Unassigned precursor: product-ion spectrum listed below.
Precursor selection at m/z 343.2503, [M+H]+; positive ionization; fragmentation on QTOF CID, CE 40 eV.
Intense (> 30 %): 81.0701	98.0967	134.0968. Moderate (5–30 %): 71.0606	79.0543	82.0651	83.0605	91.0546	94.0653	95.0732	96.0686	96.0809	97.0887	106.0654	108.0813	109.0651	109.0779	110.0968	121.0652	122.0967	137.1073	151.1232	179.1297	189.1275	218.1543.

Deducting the [M+H]+ adduct from the precursor gives 343.2503 - 1.0073 = 342.2430 Da.
How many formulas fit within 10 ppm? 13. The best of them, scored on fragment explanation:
C17H31FN4O2 -0.2 ppm, 94%
C18H35N2O2P -1.7 ppm, 91%
C20H30N4O +3.1 ppm, 98%
C17H34N4OS -6.7 ppm, 94%
Top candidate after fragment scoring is C20H30N4O at +3.1 ppm with RDBE 8.
Explaining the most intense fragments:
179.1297 C9H15N4+, loss of C11H16O
134.0968 C9H12N+, loss of C11H19N3O
121.0652 C8H9O+, loss of C12H22N4
110.0968 C7H12N+, loss of C13H19N3O
106.0654 C7H8N+, loss of C13H23N3O
98.0967 C6H12N+, loss of C14H19N3O
81.0701 C6H9+, loss of C14H22N4O
Pieces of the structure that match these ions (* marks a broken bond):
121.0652 *C(*)Oc1cccc(C)c1
110.0968 *CNC1CCCCC1*
98.0967 *NC1CCCCC1*
81.0701 *C1CCCCC1*
So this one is N-[(1-tert-butyl-1H-1,2,3-triazol-4-yl)methyl]-2-(3-methylphenoxy)cyclohexan-1-amine, C20H30N4O, with SMILES Cc1cccc(OC2CCCCC2NCc2cn(C(C)(C)C)nn2)c1.
